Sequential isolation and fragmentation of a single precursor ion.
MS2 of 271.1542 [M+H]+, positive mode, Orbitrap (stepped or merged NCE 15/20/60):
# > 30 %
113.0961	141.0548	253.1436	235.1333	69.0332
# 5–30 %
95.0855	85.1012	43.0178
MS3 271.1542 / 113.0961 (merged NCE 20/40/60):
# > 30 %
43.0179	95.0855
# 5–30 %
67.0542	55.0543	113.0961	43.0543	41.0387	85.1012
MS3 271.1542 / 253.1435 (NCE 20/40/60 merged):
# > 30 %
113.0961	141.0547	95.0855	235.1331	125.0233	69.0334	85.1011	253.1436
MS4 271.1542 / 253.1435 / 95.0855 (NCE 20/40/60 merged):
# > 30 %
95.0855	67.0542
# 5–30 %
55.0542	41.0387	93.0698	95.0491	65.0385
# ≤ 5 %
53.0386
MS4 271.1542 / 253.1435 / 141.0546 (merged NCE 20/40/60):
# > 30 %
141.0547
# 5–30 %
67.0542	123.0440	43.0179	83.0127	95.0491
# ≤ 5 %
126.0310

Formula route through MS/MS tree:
C14H23O5+, minus C7H10O4 gives C7H13O+
C14H23O5+, minus H2O gives C14H21O4+, minus C7H10O4 gives C7H11+
C14H23O5+, minus H2O gives C14H21O4+, minus C7H12O gives C7H9O3+
FORMULA	C14H22O5
CLASS	Organoheterocyclic compounds > Pyrans > Pyranones and derivatives
SMILES	Cc1c(O)cc(CC(O)C(C)C(O)C(C)C)oc1=O
